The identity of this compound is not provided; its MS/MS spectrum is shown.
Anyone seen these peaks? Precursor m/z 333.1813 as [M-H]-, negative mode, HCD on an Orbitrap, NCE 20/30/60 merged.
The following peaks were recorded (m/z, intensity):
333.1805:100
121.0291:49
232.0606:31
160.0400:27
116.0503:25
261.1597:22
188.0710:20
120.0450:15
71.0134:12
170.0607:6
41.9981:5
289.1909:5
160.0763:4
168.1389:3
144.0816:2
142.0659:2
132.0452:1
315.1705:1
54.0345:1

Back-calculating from [M-H]-, 333.1813 + 1.0073 yields a neutral mass of 334.1886 Da.
Tolerance 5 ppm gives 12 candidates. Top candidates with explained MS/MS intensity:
C12H27N6O3P +1.1 ppm, 49%
C18H26N2O4 -2.0 ppm, 100%
C11H23FN8O3 +2.6 ppm, 47%
The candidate C18H26N2O4 wins on explained fragment intensity; error -2.0 ppm, RDBE 7.
Assigned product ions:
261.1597 C15H21N2O2-, loss of C3H4O2
232.0606 C12H10NO4-, loss of C6H15N
188.0710 C11H10NO2-, loss of C7H15NO2
160.0400 C9H6NO2-, loss of C9H19NO2
116.0503 C8H6N-, loss of C10H19NO4
Suggested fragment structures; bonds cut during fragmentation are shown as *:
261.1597 *C(NC(=O)c1ccccc1)C(=O)N(CCC)CCC
232.0606 *C(=O)C(CCC(=O)O)NC(=O)c1ccccc1
160.0400 *C(=O)C(*)NC(=O)c1ccccc1
Structure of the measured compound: proglumide, C18H26N2O4, CCCN(CCC)C(=O)C(CCC(=O)O)NC(=O)c1ccccc1.
Identify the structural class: Organic acids and derivatives > Carboxylic acids and derivatives > Amino acids, peptides, and analogues
